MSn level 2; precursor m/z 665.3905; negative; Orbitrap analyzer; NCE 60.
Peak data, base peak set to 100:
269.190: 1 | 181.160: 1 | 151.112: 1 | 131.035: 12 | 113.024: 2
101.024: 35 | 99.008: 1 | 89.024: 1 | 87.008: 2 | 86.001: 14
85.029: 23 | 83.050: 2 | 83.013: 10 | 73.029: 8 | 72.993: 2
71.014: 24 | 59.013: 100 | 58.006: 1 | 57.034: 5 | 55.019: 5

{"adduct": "[M+HCOO]-", "diagnostic_ions": "59.013 = acetate or sugar cross-ring ion", "formula": "C35H56O9", "class": "Steroids and steroid derivatives / Steroidal glycosides", "groups": "carboxylic acid, alcohol, glycoside, steroid-type tetracycle", "smiles": "CC(=CCCC(C)C1CC(O)C2(C)C3CCC4C(C)(C)C(OC5OCC(O)C(O)C5O)CCC45CC35CC(O)C12C)C(=O)O"}
